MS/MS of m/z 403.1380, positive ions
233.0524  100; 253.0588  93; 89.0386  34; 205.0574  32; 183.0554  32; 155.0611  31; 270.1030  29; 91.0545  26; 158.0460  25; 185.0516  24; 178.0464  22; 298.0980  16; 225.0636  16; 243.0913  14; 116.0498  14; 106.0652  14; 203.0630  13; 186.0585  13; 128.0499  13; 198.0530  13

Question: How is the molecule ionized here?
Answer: [M+H]+
Question: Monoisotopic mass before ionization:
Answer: 402.1304
Question: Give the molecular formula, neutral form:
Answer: C20H17F3N4O2
Question: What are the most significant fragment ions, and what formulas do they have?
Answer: 253.0588 C12H8F3N2O+; 233.0524 C12H7F2N2O+; 205.0574 C11H7F2N2+; 183.0554 C11H7N2O+; 89.0386 C7H5+
Question: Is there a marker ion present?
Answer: 91.0545 = benzyl/tropylium
Question: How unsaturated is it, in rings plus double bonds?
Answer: 13
Question: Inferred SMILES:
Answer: Cc1ccccc1-n1ncc(C(=O)Nc2ccc(CC(N)=O)cc2)c1C(F)(F)F
Question: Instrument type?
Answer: Bruker timsTOF Pro 2
Question: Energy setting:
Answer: 60 eV
Question: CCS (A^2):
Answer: 195.6
